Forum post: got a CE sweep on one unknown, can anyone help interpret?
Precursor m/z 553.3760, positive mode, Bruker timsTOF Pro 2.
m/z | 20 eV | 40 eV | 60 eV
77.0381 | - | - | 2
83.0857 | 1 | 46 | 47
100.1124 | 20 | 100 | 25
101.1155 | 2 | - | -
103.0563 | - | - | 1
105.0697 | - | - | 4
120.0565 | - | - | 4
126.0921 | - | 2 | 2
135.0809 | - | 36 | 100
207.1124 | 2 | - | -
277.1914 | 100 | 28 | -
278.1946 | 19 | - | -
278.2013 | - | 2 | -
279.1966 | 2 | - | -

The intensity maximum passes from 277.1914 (C16H25N2O2+) at low energy to 135.0809 (C9H11O+) at high energy.
1. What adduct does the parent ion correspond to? [2M+H]+
2. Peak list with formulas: 277.1914 C16H25N2O2+; 135.0809 C9H11O+; 100.1124 C6H14N+; 83.0857 C6H11+
3. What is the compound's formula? C16H24N2O2
4. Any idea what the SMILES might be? COc1cc(CNC(=O)NCC2CC2(C)C)ccc1C
